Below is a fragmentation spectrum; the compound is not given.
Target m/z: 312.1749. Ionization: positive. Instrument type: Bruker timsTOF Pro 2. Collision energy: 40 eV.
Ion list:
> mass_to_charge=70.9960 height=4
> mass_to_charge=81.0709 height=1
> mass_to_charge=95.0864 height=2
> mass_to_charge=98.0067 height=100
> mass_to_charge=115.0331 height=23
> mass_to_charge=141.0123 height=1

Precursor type [M+H]+; M(neutral) = 312.1749 - 1.0073 = 311.1676 Da.
Accurate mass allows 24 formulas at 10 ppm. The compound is C15H25N3O2S (+2.8 ppm, 5 rings plus double bonds).
Consistent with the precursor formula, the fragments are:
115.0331 C4H7N2S+, loss of C11H19NO2
98.0067 C4H4NS+, loss of C11H22N2O2
Our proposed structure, s1cnc(CNC(=O)NC2CCOC(C(CC)CC)C2)c1, matches the formula C15H25N3O2S.
